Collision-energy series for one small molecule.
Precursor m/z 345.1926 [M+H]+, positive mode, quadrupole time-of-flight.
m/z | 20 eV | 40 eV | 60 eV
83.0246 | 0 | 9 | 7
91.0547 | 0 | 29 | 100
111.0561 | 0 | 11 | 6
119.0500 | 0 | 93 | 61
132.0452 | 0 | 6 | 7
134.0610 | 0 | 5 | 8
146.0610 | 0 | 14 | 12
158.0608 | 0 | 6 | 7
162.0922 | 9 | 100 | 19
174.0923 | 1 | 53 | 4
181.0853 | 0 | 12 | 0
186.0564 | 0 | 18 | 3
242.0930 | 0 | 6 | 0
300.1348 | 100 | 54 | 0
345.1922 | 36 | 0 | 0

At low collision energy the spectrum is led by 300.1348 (C16H18N3O3+); at high energy, 91.0547 (C7H7+) takes over.
Question: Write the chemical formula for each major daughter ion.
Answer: 300.1348 C16H18N3O3+, 174.0923 C11H12NO+, 162.0922 C10H12NO+, 146.0610 C9H8NO+, 119.0500 C8H7O+, 111.0561 C5H7N2O+, 91.0547 C7H7+
Question: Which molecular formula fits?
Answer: C18H24N4O3
Question: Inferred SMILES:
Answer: Cc1noc(C2CN(Cc3ccccc3C(=O)N(C)C)CC(C)O2)n1
